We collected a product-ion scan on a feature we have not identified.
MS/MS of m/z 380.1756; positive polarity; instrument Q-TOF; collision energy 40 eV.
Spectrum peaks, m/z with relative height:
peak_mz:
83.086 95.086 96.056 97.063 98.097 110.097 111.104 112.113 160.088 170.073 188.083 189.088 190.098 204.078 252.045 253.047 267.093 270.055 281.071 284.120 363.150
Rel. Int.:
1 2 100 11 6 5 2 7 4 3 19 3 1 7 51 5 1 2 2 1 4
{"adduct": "[M+H]+", "neutral_mass": "379.1678", "precursor_ion": "C17H26N5O3S+", "fragments": "363.150 C17H23N4O3S+, 252.045 C10H10N3O3S+, 188.083 C10H10N3O+, 160.088 C9H10N3+, 112.113 C7H14N+, 110.097 C7H12N+, 98.097 C6H12N+, 96.056 C4H6N3+", "neutral_losses": "H3N (ammonia) to 363.150", "formula": "C17H25N5O3S", "rdbe": "8", "groups": "primary amine; sulfonamide; benzene ring; piperidine", "smiles": "CC1CCCN(S(=O)(=O)c2ccc(OCc3ncnn3C)cc2)C1CN"}
